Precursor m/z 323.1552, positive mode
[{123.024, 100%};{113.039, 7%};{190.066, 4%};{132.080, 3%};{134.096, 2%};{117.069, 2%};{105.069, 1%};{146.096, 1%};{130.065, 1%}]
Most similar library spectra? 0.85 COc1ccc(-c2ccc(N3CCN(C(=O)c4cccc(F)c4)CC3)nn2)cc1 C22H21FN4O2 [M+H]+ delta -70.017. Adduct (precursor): [M+H]+. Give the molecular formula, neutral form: C20H19FN2O. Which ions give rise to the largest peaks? 190.066 C11H9FNO+; 132.080 C9H10N+; 123.024 C7H4FO+. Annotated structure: O=C(NCC#CCN1CCc2ccccc2C1)c1cccc(F)c1. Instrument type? Orbitrap ID-X. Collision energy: NCE 60%.
